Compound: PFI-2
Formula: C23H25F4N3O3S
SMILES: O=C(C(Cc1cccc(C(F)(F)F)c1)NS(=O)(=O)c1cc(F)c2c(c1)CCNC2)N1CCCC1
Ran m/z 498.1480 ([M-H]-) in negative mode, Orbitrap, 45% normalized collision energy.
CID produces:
150.072 2 C9H9FN-
159.042 55 C8H6F3-
214.034 100 C9H9FNO2S-
229.045 10
498.146 2 C23H24F4N3O3S-
